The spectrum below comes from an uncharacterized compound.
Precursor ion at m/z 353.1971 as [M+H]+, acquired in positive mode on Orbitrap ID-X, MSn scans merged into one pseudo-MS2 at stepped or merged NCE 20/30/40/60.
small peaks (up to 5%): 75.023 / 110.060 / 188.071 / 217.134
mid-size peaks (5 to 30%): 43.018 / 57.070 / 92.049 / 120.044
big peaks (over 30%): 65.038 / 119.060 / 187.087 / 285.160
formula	C20H24N4O2
smiles	N(C(=O)CC(C)(C)C)c1ccc(-c2nc(Cn3cccn3)c(C)o2)cc1
name	3,3-DIMETHYL-N-(4-{5-METHYL-4-[(1H-PYRAZOL-1-YL)METHYL]-1,3-OXAZOL-2-YL}PHENYL)BUTANAMIDE
